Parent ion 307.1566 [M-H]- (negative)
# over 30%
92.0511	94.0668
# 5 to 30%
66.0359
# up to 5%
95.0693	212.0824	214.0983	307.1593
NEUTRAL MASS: 308.1637
FORMULA: C18H20N4O
NAME: 1-cyano-N-[1-methyl-3-(2-methylphenyl)-1H-pyrazol-5-yl]cyclopentane-1-carboxamide
SMILES: Cc1ccccc1-c1cc(NC(=O)C2(C#N)CCCC2)n(C)n1
INSTRUMENT: Bruker timsTOF Pro 2
COLLISION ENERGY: 40 eV
CCS: 183.1
